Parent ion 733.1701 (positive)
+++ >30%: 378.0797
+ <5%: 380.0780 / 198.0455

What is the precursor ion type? [2M+Na]+
Neutral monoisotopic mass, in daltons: 355.0899
Elemental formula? C16H16ClF2N3O2
Structure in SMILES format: c1cc(C(=O)NC2CCCOc3cc(Cl)ccc32)nn1CC(F)F
Best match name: N-(8-chloro-2,3,4,5-tetrahydro-1-benzoxepin-5-yl)-1-(2,2-difluoroethyl)-1H-pyrazole-3-carboxamide
MS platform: Bruker timsTOF Pro 2
CE: 60 eV
CCS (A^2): 259.0
